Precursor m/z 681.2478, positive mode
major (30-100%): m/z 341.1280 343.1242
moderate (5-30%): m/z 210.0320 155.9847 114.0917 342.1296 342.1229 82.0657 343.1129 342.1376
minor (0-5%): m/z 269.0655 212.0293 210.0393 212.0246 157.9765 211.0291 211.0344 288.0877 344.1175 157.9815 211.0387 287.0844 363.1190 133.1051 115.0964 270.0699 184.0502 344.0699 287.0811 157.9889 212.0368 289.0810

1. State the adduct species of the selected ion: [2M+H]+
2. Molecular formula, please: C16H21ClN2O4
3. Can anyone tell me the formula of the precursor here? C32H43Cl2N4O8+
4. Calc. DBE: 7
5. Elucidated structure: COC1CC(CO)N(C(=O)c2cnc(OCC3CC3)c(Cl)c2)C1
6. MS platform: Bruker timsTOF Pro 2
7. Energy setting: 20/40/60 eV combined
8. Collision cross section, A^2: 259.4
